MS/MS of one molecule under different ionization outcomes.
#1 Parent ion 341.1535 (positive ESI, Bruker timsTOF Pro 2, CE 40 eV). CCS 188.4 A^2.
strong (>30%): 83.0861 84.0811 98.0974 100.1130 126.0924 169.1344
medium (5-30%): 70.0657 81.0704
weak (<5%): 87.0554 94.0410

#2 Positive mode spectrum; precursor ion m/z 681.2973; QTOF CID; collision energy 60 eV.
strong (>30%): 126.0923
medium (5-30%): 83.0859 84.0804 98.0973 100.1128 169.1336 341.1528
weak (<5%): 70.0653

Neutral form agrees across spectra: 340.1462 from 341.1535 as [M+H]+; 340.1450 from 681.2973 as [2M+H]+.
Top-ranked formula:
C16H24N2O4S
Major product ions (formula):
from the [M+H]+ precursor, 169.1344 C9H17N2O+, 126.0924 C7H12NO+, 100.1130 C6H14N+, 98.0974 C6H12N+, 83.0861 C6H11+
What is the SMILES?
CC1CCCN(C(=O)NCCOc2ccc(S(C)(=O)=O)cc2)C1
What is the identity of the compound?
N-[2-(4-methanesulfonylphenoxy)ethyl]-3-methylpiperidine-1-carboxamide
